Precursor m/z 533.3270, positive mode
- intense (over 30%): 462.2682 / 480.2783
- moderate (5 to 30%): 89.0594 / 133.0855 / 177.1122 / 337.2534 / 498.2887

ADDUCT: [M+NH4]+
FORMULA: C26H45NO7S
FRAGMENTS: 480.2783 C26H42NO5S+, 462.2682 C26H40NO4S+, 337.2534 C24H33O+
CLASS: Lipids and lipid-like molecules / Steroids and steroid derivatives
NP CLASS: Terpenoids; Steroids; Cholane steroids
SMILES: CC(CCC(=O)NCCS(=O)(=O)O)C1CCC2C3C(O)CC4CC(O)CCC4(C)C3CC(O)C12C
REPORTED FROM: Homo sapiens
INSTRUMENT: Orbitrap ID-X
COLLISION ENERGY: NCE 20
